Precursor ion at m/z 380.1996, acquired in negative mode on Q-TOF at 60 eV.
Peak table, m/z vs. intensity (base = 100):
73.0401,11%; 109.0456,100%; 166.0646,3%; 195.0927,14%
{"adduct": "[M+HCOO]-", "neutral_mass": "335.2009", "precursor_ion": "C19H27FN3O4-", "fragments": "109.0456 C7H6F-; 73.0401 C2H5N2O-", "formula": "C18H26FN3O2", "rdbe": "7", "groups": "amide, urea, benzene ring, aryl fluoride", "smiles": "CC1CCCCC1NC(=O)NCC(=O)NCCc1ccc(F)cc1"}
